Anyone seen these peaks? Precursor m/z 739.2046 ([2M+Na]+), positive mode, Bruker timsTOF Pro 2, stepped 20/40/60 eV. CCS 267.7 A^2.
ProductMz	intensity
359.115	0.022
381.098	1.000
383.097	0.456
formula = C19H19ClN2O3
